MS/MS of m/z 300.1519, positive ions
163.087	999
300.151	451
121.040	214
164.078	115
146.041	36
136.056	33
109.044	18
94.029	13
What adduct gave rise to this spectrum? [M+H]+
Which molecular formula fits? C17H18FN3O
Formula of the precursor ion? C17H19FN3O+
What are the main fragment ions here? 163.087 C9H11N2O+, 146.041 C9H5FN+, 136.056 C8H7FN+, 121.040 C6H5N2O+
Q: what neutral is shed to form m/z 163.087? C8H8FN
Structure, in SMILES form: CC1CCn2ncc(C(=O)N3CCc4cc(F)ccc43)c2C1
Instrument: Bruker timsTOF Pro 2
CE: 20/40/60 eV combined
